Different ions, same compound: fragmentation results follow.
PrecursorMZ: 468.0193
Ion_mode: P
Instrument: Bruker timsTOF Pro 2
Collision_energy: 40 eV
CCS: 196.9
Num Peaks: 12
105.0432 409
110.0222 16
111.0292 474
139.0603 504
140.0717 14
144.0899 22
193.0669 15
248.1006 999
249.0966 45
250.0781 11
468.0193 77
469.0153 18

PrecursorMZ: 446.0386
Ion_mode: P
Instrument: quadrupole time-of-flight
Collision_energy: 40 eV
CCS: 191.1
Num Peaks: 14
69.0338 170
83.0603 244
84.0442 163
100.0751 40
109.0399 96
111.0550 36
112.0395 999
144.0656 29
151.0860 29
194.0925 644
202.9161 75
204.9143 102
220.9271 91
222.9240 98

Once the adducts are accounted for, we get 445.0301 from 468.0193 as [M+Na]+, 445.0313 from 446.0386 as [M+H]+.
Which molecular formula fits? C16H20BrN3O5S. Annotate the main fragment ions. from the [M+H]+ precursor, 194.0925 C9H12N3O2+, 109.0399 C5H5N2O+, 84.0442 C4H6NO+, 83.0603 C4H7N2+, 69.0338 C4H5O+. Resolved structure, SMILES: COC(=O)NCCCc1nc(C(C)(C)S(=O)(=O)c2ccc(Br)cc2)no1.
